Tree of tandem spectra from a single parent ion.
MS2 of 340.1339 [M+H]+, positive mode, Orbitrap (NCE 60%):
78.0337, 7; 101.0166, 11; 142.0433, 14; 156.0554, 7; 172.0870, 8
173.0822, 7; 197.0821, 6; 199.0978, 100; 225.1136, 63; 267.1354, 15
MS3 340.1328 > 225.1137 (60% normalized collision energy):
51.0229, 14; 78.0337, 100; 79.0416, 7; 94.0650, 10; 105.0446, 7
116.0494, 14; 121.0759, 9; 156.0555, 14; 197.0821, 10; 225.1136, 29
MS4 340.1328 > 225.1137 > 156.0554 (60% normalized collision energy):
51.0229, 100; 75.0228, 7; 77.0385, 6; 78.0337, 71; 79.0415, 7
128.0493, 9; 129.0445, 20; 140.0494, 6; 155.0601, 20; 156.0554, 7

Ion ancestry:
C16H18N7S+ -(C3H5N3S)-> C13H13N4+ -(C4H7N)-> C9H6N3+
Which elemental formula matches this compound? C16H17N7S. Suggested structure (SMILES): Cc1nsc(N2CCN(c3ccc(-c4cccnc4)nn3)CC2)n1.
